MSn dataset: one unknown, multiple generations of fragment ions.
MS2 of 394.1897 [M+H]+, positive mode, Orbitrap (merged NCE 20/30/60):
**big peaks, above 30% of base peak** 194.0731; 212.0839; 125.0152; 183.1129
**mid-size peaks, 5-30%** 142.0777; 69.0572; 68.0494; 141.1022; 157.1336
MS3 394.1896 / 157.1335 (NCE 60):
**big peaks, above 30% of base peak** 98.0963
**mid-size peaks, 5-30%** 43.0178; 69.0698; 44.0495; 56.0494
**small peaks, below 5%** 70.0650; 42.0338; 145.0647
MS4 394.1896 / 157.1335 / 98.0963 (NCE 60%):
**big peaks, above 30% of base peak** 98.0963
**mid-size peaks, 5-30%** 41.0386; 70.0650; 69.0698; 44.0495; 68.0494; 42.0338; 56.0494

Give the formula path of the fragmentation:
C20H29ClN3O3+, minus C12H12ClNO2 gives C8H17N2O+, minus C2H5NO gives C6H12N+
{"formula": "C20H28ClN3O3", "smiles": "CC(=O)N1CCC(CNC(=O)N2CCC(O)(Cc3cccc(Cl)c3)C2)CC1", "name": "N-[(1-acetylpiperidin-4-yl)methyl]-3-[(3-chlorophenyl)methyl]-3-hydroxypyrrolidine-1-carboxamide"}
